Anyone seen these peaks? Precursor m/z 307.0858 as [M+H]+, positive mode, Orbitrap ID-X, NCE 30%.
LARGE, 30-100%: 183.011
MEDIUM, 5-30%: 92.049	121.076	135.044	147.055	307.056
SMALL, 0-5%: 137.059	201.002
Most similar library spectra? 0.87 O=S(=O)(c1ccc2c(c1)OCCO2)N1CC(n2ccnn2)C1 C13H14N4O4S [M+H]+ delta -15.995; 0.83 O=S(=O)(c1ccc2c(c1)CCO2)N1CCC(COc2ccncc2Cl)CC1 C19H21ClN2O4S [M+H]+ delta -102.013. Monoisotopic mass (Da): 306.0787. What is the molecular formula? C13H14N4O3S. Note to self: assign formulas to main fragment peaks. 183.011 C8H7O3S+. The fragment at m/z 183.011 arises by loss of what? C5H8N4. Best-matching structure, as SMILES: O=S(=O)(c1ccc2c(c1)CCO2)N1CC(n2nccn2)C1.
